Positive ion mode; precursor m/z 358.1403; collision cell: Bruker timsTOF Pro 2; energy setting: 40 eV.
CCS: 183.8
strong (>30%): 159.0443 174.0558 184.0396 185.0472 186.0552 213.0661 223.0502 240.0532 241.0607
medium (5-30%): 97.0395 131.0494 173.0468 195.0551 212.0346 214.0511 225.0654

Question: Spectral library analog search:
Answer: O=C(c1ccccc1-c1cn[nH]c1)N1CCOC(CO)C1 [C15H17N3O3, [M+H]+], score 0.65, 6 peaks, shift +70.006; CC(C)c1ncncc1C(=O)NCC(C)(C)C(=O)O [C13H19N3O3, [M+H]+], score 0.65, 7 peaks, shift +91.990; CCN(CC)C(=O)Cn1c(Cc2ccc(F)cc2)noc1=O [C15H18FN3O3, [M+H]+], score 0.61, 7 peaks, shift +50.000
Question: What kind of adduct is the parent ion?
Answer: [M+H]+
Question: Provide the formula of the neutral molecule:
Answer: C18H19N3O5
Question: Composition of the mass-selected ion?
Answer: C18H20N3O5+
Question: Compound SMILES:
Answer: COCc1c(C(=O)NC2COCC2Oc2cn[nH]c2)oc2ccccc12
